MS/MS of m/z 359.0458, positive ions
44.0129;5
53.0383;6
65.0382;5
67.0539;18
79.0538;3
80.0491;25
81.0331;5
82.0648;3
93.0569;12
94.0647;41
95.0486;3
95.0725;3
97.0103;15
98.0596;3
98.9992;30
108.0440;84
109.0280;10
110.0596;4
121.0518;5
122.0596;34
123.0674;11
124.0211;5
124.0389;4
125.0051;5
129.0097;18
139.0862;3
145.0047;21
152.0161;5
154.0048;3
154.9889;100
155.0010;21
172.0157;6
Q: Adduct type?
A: [M+H]+
Q: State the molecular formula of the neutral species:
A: C14H15ClN2O5S
Q: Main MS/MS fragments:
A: 154.9889 C7H4ClO2+; 129.0097 C6H6ClO+; 122.0596 C7H8NO+; 108.0440 C6H6NO+; 98.9992 C5H4Cl+; 94.0647 C6H8N+; 80.0491 C5H6N+; 67.0539 C5H7+
Q: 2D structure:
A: NC(=O)C1CCS(=O)(=O)C12CN(C(=O)c1ccc(Cl)c(O)c1)C2
Q: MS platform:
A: Orbitrap ID-X
Q: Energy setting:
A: NCE 60%
